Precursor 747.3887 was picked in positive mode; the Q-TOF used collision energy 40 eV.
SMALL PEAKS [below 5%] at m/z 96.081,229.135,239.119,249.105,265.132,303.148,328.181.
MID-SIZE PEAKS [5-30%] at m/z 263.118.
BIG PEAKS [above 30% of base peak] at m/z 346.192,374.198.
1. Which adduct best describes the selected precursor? [2M+H]+
2. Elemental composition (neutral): C22H23N5O
3. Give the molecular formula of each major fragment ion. 374.198 C22H24N5O+
4. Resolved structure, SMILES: Cc1ccc(-n2cc(C(=O)N3CC4CCCN4Cc4ccccc43)nn2)cc1
